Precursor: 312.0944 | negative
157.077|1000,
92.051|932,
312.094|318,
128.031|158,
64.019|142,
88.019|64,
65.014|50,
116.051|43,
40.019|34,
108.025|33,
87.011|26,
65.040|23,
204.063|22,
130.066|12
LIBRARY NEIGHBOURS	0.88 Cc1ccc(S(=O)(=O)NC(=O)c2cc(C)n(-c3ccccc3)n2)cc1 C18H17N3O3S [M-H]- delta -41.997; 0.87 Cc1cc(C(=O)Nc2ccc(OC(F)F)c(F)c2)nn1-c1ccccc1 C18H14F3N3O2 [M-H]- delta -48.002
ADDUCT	[M-H]-
FORMULA	C17H13F2N3O
FRAGMENTS	157.077 C10H9N2-, 128.031 C6H4F2N-, 92.051 C6H6N-
GROUPS	amide; benzene ring; pyrazole; aryl fluoride
SMILES	c1ccccc1-n1ncc(C(=O)Nc2cc(F)cc(F)c2)c1C
INSTRUMENT	Orbitrap ID-X, MSn scans merged into one pseudo-MS2
COLLISION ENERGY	merged NCE 20/30/40/60
